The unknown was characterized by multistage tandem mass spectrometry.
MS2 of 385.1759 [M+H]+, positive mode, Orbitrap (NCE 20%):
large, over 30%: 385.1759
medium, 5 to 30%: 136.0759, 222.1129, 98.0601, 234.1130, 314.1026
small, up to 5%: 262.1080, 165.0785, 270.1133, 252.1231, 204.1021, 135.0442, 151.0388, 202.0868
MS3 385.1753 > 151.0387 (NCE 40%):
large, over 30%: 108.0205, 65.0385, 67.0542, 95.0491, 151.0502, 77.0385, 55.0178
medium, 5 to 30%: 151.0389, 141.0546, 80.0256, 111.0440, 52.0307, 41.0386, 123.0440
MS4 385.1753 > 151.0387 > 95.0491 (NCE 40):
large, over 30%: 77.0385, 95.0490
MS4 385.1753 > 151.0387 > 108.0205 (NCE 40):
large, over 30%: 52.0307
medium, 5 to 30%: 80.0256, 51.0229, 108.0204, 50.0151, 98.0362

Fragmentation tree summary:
C21H25N2O5+ -(C13H18N2O2)-> C8H7O3+ -(C2O2)-> C6H7O+
C21H25N2O5+ -(C13H18N2O2)-> C8H7O3+ -(C2H3O)-> C6H4O2+
Molecular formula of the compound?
C21H24N2O5
Suggested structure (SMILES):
COc1ccc(NC(=O)COc2ccc(C(=O)N3CCCC3)cc2OC)cc1
